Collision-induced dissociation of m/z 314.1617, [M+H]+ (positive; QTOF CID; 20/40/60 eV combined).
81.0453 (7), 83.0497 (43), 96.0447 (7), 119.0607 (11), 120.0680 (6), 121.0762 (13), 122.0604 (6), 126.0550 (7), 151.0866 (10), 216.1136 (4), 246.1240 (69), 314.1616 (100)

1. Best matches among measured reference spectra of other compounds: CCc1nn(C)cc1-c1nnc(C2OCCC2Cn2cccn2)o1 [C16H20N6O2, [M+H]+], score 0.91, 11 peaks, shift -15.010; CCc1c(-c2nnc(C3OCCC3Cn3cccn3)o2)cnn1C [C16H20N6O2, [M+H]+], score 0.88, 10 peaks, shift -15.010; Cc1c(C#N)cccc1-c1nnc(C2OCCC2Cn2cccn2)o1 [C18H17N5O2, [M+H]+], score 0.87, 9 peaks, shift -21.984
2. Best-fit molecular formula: C16H19N5O2
3. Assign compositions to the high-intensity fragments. 246.1240 C13H16N3O2+; 121.0762 C7H9N2+; 83.0497 C5H7O+
4. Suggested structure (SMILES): Cc1ccn(C)c1-c1nnc(C2OCCC2Cn2cccn2)o1
